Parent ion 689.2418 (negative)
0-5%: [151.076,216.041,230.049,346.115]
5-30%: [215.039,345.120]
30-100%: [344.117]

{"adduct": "[2M-H]-", "neutral_mass": "345.1246", "formula": "C15H23NO6S", "fragments": "344.117 C15H22NO6S-; 230.049 C9H12NO4S-; 215.039 C9H11O4S-", "smiles": "c1(S(=O)(=O)NC(C(=O)O)C(C)(C)C)cc(OC)c(OC)cc1C", "instrument": "Bruker timsTOF Pro 2", "collision_energy": "20/40/60 eV combined", "ccs": "242.9"}
